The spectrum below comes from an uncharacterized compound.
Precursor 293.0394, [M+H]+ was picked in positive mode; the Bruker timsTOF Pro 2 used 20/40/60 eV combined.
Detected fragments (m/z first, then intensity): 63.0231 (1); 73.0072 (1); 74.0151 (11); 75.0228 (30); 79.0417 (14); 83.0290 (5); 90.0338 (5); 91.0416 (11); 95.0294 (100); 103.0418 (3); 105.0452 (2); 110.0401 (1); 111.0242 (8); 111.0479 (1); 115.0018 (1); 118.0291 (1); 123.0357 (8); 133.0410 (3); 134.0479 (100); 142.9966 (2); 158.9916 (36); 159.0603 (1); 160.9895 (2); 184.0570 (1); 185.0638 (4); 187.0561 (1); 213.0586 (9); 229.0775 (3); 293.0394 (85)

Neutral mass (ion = [M+H]+): 293.0394 - 1.0073 = 292.0321 Da.
Filtering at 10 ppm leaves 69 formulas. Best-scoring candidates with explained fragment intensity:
C13H9FN2O3S +1.1 ppm, 100%
C10H10F2N2O4S -2.8 ppm, 100%
C7H10FN6O2PS +4.7 ppm, 100%
Fragment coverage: C13H9FN2O3S equals C10H10F2N2O4S. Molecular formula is C13H9FN2O3S (+1.1 ppm, RDBE 10).
Formulas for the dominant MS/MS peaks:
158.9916 C6H4FO2S+, loss of C7H6N2O
134.0479 C7H6N2O+, loss of C6H4FO2S
95.0294 C6H4F+, loss of C7H6N2O3S
75.0228 C6H3+, loss of C7H7FN2O3S
74.0151 C6H2+, loss of C7H8FN2O3S
We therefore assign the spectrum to O=S(=O)(Nc1noc2ccccc12)c1ccccc1F, a compound of formula C13H9FN2O3S.
